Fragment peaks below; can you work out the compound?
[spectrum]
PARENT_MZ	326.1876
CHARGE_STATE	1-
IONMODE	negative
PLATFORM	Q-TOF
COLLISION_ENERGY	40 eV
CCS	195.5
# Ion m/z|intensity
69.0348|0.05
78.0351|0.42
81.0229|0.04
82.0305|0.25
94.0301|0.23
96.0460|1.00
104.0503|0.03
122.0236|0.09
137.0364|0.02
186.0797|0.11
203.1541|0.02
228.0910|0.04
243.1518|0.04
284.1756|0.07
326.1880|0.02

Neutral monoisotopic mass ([M-H]-): 326.1876 + 1.0073 = 327.1949 Da
The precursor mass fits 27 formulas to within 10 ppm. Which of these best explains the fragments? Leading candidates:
C19H25N3O2 +0.6 ppm, 100%
C17H30NO3P -4.4 ppm, 100%
C18H30ClNO2 -5.0 ppm, 99%
C12H22FN9O +5.3 ppm, 98%
Result: C19H25N3O2 (+0.6 ppm, RDBE 9). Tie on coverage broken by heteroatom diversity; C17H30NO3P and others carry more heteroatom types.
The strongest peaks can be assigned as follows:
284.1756 C17H22N3O-, loss of C2H2O
243.1518 C15H19N2O-, loss of C4H5NO
186.0797 C11H10N2O-, loss of C8H14NO
122.0236 C6H4NO2-, loss of C13H20N2
96.0460 C5H6NO-, loss of C14H18N2O
94.0301 C5H4NO-, loss of C14H20N2O
82.0305 C4H4NO-, loss of C15H20N2O
81.0229 C4H3NO-, loss of C15H21N2O
78.0351 C5H4N-, loss of C14H20N2O2
Likely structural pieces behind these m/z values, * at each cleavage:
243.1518 *CC(=O)Nc1ccc(CN2CCCC(C)C2)cc1
122.0236 *C(=O)Cc1cc(C)on1
96.0460 *Cc1cc(C)on1
94.0301 *Cc1cc(C)on1
Compound: Cc1cc(CC(=O)Nc2ccc(CN3CCCC(C)C3)cc2)no1; Formula: C19H25N3O2
